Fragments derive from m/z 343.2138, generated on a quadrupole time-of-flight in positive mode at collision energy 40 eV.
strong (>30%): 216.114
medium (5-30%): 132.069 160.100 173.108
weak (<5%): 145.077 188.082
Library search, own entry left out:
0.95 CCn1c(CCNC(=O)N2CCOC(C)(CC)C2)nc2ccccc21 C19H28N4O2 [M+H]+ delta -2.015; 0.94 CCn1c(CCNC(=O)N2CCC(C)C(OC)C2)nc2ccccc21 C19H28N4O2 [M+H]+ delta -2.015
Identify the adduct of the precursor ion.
[M+H]+
Elemental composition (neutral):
C19H26N4O2
What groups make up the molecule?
urea, benzene ring, piperidine, imidazole
Any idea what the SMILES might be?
CCn1c(CCNC(=O)N2CCC3(CCO3)CC2)nc2ccccc21
